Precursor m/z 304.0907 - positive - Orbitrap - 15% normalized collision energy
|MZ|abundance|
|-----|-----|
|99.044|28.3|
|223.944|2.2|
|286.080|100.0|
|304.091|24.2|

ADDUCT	[M+H]+
FORMULA	C12H12F3N3O3
PRECURSOR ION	C12H13F3N3O3+
FRAGMENTS	286.080 C12H11F3N3O2+, 99.044 C5H7O2+
SMILES	Cc1cc(C(F)(F)F)nc(C(=O)NCC2(C(=O)O)CC2)n1
